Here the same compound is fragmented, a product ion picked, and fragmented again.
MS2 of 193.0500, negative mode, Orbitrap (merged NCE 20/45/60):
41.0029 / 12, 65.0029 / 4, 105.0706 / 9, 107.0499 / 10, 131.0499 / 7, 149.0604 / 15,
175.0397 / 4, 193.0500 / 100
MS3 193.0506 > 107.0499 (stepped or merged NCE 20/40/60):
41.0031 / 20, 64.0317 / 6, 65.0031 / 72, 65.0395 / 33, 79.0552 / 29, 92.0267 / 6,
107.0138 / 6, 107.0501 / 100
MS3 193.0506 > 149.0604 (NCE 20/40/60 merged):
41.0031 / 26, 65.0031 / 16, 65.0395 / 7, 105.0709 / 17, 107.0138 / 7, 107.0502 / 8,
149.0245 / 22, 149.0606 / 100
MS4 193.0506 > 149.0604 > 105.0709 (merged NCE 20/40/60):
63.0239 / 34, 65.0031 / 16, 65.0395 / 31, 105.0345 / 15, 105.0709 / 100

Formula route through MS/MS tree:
C10H9O4- -(C3H2O3)-> C7H7O-
C10H9O4- -(CO2)-> C9H9O2- -(CO2)-> C8H9-
Adduct	[M-H]-
Formula	C10H10O4
Np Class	Shikimates and Phenylpropanoids; Coumarins; Isocoumarins
Name	6-Hydroxymellein
Smiles	CC1Cc2cc(O)cc(O)c2C(=O)O1
